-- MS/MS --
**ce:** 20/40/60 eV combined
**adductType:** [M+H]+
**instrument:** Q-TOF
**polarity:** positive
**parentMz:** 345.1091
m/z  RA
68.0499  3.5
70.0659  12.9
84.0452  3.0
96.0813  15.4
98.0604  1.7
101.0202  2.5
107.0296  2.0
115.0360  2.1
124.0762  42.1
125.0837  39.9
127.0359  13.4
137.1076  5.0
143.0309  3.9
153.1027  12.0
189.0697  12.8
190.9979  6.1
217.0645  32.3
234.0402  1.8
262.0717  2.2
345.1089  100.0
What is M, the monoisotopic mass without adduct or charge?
344.1006
What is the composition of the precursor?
C15H19F2N2O3S+
Can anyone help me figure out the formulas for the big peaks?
217.0645 C8H13N2O3S+, 127.0359 C7H5F2+, 125.0837 C7H11NO+, 124.0762 C7H10NO+, 96.0813 C6H10N+
Label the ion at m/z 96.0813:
C6H10N+
Loss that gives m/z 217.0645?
C7H6F2
Characteristic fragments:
70.0659 = pyrrolinium (proline/pyrrolidine immonium)
Elemental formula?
C15H18F2N2O3S
What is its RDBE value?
7
Groups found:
lactam; sulfonamide; benzene ring; aryl fluoride
Report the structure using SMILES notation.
Cc1cc(F)c(S(=O)(=O)N(C)C2CCN(CC=C)C2=O)cc1F
